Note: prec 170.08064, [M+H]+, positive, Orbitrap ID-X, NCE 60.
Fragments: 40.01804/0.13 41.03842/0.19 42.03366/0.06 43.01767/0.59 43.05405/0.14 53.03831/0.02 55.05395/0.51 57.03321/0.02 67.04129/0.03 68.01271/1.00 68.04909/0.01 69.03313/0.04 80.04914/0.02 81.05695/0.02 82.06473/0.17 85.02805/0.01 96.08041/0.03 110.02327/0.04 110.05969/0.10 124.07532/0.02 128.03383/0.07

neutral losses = C3H6 (propene) to 128.03383
formula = C8H11NO3
smiles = Cc1oc(C(C)C)nc1C(=O)O
